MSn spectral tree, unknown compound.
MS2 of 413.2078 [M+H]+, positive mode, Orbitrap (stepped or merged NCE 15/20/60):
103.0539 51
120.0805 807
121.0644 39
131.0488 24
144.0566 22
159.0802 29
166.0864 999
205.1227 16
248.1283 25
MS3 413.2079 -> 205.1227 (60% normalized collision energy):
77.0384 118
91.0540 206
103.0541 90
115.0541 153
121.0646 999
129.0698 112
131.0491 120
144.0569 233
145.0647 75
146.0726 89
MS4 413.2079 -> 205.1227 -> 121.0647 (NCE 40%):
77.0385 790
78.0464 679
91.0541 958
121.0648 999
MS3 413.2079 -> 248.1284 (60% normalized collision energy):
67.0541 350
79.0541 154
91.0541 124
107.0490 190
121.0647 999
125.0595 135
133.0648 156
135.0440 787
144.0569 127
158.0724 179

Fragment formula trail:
C23H29N2O5+ -(C10H12N2O3)-> C13H17O2+ -(C5H8O)-> C8H9O+
C23H29N2O5+ -(C9H11NO2)-> C14H18NO3+
FORMULA: C23H28N2O5
SMILES: COc1ccc(C2(CNC(=O)NC(Cc3ccccc3)C(=O)O)CCOCC2)cc1
